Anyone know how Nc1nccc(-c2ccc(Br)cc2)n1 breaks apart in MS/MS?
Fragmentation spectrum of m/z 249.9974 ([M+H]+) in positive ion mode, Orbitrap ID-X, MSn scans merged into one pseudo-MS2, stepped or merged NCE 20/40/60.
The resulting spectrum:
67.029:5; 69.045:5; 94.040:10; 102.046:6; 154.053:5; 170.071:21; 171.079:8; 180.965:8; 232.971:7; 249.997:100
